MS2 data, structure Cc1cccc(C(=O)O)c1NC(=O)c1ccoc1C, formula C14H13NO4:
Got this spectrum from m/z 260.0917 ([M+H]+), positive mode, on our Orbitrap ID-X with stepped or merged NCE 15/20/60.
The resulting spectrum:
**dominant, 30-100%** 109.028 [C6H5O2+], 134.060 [C8H8NO+]
**intermediate, 5-30%** 43.018, 79.054 [C6H7+], 106.065 [C7H8N+]
**minor, 0-5%** 53.038 [C4H5+], 95.049 [C6H7O+]
